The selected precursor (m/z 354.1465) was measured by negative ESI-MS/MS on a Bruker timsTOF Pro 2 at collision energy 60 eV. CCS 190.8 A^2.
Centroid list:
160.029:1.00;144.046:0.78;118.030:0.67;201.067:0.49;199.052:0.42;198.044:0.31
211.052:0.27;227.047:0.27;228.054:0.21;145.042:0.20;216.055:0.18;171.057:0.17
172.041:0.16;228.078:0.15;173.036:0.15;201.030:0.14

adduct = [M-H]-
formula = C19H21N3O4
groups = amide, methoxy, benzene ring
smiles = COc1ccc(NC(=O)c2coc(C3CCC3)n2)c(C(=O)NC2CC2)c1
